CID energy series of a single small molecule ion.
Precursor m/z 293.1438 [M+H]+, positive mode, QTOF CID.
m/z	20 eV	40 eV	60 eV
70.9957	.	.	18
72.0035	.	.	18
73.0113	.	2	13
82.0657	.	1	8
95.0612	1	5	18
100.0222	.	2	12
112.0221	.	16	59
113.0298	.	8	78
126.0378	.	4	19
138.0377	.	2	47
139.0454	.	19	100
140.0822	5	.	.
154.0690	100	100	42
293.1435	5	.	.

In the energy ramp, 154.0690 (C8H12NS+) starts as the base peak and 139.0454 (C7H9NS+) ends as it.
{"fragments": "154.0690 C8H12NS+, 139.0454 C7H9NS+, 138.0377 C7H8NS+, 126.0378 C6H8NS+, 100.0222 C4H6NS+, 95.0612 C5H7N2+", "formula": "C14H20N4OS", "smiles": "CCC(C)(NC(=O)C(C)n1cccn1)c1nc(C)cs1", "name": "N-[2-(4-methyl-1,3-thiazol-2-yl)butan-2-yl]-2-(1H-pyrazol-1-yl)propanamide"}
